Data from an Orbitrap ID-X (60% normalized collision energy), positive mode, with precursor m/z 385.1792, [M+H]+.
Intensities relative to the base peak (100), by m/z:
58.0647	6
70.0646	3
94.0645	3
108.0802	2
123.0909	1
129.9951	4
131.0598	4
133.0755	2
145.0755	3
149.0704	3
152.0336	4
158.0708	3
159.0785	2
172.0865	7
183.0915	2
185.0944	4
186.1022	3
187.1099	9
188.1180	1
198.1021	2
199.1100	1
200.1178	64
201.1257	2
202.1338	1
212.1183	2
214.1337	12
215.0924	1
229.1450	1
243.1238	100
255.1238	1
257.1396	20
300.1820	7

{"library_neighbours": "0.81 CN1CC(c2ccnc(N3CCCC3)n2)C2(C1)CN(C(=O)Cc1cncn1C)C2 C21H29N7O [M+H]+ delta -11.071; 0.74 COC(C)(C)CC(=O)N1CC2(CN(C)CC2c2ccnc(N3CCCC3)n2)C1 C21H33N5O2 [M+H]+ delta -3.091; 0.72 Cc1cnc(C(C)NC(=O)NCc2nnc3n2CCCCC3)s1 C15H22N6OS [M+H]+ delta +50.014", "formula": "C19H24N6OS", "smiles": "CN1CC(c2ccnc(N3CCCC3)n2)C2(C1)CN(C(=O)c1nccs1)C2"}
